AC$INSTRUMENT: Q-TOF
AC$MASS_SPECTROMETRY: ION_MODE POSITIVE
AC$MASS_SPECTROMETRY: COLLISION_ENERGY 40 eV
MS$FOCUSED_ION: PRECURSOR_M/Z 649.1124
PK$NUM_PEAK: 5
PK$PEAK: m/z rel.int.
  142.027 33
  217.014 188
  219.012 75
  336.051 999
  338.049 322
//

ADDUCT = [2M+Na]+
FORMULA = C16H12ClN3O2
